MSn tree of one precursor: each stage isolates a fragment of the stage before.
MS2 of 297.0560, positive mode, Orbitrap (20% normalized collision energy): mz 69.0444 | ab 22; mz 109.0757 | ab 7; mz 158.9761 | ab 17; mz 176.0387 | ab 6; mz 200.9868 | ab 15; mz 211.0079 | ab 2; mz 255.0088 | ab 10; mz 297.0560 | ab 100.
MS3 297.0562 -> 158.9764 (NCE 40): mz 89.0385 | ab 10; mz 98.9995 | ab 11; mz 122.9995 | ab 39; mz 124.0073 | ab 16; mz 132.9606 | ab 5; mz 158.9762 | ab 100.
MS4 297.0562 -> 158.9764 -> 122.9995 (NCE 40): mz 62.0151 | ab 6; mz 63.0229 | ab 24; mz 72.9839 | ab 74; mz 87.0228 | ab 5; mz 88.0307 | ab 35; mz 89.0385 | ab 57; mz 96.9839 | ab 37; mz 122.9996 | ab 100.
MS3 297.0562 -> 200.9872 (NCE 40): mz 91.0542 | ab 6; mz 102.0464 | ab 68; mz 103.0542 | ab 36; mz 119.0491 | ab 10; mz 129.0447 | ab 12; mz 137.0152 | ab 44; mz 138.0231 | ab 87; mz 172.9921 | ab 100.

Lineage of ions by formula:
C14H15Cl2N2O+ -(C7H10N2O)-> C7H5Cl2+ -(ClH)-> C7H4Cl+
C14H15Cl2N2O+ -(C5H8N2)-> C9H7Cl2O+
Precursor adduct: [M+H]+. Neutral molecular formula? C14H14Cl2N2O. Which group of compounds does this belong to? Benzenoids > Benzene and substituted derivatives > Benzylethers. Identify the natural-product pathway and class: Alkaloids; Histidine alkaloids. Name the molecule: Enilconazole. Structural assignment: C=CCOC(Cn1ccnc1)c1ccc(Cl)cc1Cl.
